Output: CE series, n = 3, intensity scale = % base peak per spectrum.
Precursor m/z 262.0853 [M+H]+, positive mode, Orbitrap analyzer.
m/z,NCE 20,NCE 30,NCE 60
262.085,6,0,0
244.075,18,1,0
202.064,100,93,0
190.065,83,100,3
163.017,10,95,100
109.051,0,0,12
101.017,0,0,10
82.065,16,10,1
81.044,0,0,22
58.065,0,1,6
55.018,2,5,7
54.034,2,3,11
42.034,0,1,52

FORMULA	C9H15N3O4S
SMILES	CCN(CCC(=O)O)S(=O)(=O)c1cn(C)cn1
